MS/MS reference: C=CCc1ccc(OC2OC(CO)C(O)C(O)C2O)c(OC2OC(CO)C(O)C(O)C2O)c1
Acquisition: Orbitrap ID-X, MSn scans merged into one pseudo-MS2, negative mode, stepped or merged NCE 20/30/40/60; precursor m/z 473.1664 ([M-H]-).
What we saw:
strong (>30%): 149.061
medium (5-30%): 108.022 122.037 148.053
weak (<5%): 147.045
